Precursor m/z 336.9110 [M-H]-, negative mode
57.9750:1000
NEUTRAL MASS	337.9183
FORMULA	C12H7BrN2OS2
SMILES	O=c1[nH]c(=S)[nH]c2scc(-c3ccc(Br)cc3)c12
INSTRUMENT	Orbitrap ID-X
COLLISION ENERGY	NCE 60
